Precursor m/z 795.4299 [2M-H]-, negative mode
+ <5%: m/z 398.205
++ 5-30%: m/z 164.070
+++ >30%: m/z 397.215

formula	C23H30N2O4
fragments	397.215 C23H29N2O4-; 164.070 C9H10NO2-
smiles	C(CNC(=O)C12CC3CC(CC(C3)C1)C2)C(=O)Nc1cc(C(=O)OC)ccc1C
instrument	Bruker timsTOF Pro 2
collision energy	stepped 20/40/60 eV
ccs	280.1
